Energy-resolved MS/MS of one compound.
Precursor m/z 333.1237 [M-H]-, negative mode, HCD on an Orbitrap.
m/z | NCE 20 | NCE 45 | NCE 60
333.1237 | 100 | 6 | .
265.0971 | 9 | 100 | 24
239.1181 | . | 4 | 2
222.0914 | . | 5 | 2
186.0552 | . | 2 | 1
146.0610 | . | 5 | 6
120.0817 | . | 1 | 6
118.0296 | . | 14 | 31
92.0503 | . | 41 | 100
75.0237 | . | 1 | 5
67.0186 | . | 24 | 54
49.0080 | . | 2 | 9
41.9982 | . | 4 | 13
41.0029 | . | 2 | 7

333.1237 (C20H17N2O3-) is most intense at low collision energy but is overtaken by 92.0503 (C6H6N-) at high collision energy.
Fragmentation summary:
265.0971 C16H13N2O2-; 118.0296 C7H4NO-; 92.0503 C6H6N-; 67.0186 C4H3O-; 41.9982 CNO-
Deduce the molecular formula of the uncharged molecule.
C20H18N2O3
Give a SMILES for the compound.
Cc1cc(C)cc(NC(=O)c2ccc(NC(=O)c3ccco3)cc2)c1
